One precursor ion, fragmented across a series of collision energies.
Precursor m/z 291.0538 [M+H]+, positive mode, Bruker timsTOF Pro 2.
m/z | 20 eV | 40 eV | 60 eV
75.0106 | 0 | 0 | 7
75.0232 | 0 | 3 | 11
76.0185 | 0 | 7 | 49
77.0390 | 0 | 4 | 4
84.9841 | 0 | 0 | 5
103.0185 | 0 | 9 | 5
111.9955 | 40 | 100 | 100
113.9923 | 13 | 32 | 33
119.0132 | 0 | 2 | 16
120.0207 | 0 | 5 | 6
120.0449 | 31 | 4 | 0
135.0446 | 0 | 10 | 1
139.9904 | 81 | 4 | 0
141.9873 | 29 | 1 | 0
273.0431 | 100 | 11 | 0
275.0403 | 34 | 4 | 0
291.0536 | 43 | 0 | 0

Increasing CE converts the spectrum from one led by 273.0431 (C14H10ClN2O2+) to one led by 111.9955 (C5H3ClN+).
Q: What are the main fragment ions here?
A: 273.0431 C14H10ClN2O2+, 139.9904 C6H3ClNO+, 120.0449 C7H6NO+, 119.0132 C7H3O2+, 111.9955 C5H3ClN+, 76.0185 C5H2N+, 75.0232 C6H3+
Q: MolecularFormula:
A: C14H11ClN2O3
Q: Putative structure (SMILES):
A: COC(=O)c1ccc(NC(=O)c2cc(Cl)ccn2)cc1
